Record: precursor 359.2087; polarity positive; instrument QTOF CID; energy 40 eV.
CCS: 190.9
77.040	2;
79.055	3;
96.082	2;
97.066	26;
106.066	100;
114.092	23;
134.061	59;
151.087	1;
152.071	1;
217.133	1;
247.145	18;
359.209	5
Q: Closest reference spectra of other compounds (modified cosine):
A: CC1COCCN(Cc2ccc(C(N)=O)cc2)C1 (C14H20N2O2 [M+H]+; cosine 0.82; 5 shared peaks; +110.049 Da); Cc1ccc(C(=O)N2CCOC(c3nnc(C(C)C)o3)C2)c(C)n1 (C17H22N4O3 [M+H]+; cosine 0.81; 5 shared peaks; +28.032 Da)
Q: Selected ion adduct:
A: [M+H]+
Q: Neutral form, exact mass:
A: 358.2005
Q: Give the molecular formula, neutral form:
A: C19H26N4O3
Q: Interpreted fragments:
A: 134.061 C8H8NO+; 106.066 C7H8N+; 97.066 C6H9O+
Q: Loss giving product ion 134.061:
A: C11H19N3O2
Q: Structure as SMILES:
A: CC(C)c1noc(C(NC(=O)CCc2ccncc2)C2CCOCC2)n1
